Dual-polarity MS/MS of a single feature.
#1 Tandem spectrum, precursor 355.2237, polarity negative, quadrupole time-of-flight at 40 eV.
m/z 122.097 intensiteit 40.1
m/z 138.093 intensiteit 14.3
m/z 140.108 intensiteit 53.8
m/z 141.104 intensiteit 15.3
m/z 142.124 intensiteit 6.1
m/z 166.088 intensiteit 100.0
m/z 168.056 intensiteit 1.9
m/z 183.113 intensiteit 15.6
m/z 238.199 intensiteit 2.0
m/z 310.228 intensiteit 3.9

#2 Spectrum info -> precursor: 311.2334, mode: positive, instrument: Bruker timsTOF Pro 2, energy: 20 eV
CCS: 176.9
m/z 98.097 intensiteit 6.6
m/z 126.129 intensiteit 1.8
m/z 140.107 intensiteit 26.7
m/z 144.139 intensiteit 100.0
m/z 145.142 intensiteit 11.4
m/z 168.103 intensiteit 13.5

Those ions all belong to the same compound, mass 310.2255 from 355.2237 as [M+HCOO]-; 310.2261 from 311.2334 as [M+H]+.
1. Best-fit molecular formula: C17H30N2O3
2. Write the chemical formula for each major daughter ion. from the [M+HCOO]- precursor, 183.113 C9H15N2O2-; 166.088 C9H12NO2-; 141.104 C7H13N2O-; 140.108 C8H14NO-; 122.097 C8H12N-
3. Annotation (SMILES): CCCC1(CO)CCN(C(=O)C2(NC(C)=O)CCCCC2)C1
